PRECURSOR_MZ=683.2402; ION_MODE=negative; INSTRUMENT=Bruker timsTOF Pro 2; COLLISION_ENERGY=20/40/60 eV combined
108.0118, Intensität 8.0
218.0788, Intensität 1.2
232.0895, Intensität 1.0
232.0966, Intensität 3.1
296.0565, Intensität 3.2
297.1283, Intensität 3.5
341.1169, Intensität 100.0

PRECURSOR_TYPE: [2M-H]-
Elemental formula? C15H22N2O5S
Report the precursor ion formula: C30H43N4O10S2-
Identify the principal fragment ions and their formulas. 341.1169 C15H21N2O5S-, 108.0118 C2H6NO2S-
Deduced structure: CCNS(=O)(=O)C1CCN(Cc2cc(C(=O)O)ccc2OC)C1
State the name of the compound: 3-{[3-(ethylsulfamoyl)pyrrolidin-1-yl]methyl}-4-methoxybenzoic acid
